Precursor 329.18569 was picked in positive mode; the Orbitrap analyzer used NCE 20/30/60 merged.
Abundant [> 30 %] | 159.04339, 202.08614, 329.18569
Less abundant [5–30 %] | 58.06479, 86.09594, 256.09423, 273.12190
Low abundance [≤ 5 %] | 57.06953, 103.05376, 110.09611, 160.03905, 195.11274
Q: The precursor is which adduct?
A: [M+H]+
Q: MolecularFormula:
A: C19H24N2O3
Q: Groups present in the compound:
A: amide, tertiary amine, benzene ring, piperidine, furan
Q: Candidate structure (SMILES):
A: N1(CC)CCC2(CC1)OCCN2C(=O)c1oc2ccccc2c1C
